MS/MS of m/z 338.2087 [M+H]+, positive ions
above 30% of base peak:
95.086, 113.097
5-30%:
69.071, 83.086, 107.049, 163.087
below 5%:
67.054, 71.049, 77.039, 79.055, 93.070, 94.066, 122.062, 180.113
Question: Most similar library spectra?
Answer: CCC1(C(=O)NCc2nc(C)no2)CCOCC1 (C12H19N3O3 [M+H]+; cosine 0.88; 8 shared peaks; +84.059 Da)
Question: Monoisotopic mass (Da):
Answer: 337.2002
Question: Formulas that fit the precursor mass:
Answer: C10H24F5N7 (+0.3 ppm), C15H32FN3S2 (-2.2 ppm), C17H27N3O4 (+3.8 ppm), C11H28N7O3P (+6.8 ppm), C12H25F2N7O2 (-7.0 ppm); 25 CHNOPSFCl formulas within 10 ppm
Question: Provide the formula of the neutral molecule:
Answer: C17H27N3O4
Question: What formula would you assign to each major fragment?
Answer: 163.087 C9H11N2O+; 113.097 C7H13O+; 107.049 C7H7O+; 95.086 C7H11+; 83.086 C6H11+; 69.071 C5H9+
Question: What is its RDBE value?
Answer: 6
Question: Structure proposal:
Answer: CCC1(C(=O)NCC2CC(c3nc(C)no3)CC2O)CCOCC1
Question: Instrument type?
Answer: Bruker timsTOF Pro 2
Question: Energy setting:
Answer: 40 eV
Question: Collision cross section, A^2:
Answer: 183.3
